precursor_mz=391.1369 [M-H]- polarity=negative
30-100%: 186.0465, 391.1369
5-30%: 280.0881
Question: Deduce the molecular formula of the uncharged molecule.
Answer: C22H18F2N4O
Question: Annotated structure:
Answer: N#Cc1cnc2ccc(F)cc2c1N1CCC(C(=O)Nc2ccc(F)cc2)CC1
Question: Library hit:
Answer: 1-(3-cyano-6-fluoroquinolin-4-yl)-N-(4-fluorophenyl)piperidine-4-carboxamide
Question: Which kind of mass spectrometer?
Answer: Orbitrap ID-X
Question: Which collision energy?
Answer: NCE 20
